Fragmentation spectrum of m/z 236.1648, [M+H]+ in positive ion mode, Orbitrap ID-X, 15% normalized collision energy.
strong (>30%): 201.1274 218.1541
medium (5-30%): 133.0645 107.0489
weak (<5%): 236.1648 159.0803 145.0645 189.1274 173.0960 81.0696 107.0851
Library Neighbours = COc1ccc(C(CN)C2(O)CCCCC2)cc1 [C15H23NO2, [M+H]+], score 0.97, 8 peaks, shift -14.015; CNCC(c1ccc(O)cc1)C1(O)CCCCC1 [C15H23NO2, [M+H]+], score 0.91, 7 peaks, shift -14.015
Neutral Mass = 235.1572
Formula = C14H21NO2
Precursor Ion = C14H22NO2+
Fragments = 218.1541 C14H20NO+; 201.1274 C14H17O+; 159.0803 C11H11O+; 133.0645 C9H9O+; 107.0489 C7H7O+
Neutral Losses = H2O (water) to 218.1541
Smiles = NCC(c1ccc(O)cc1)C1(O)CCCCC1
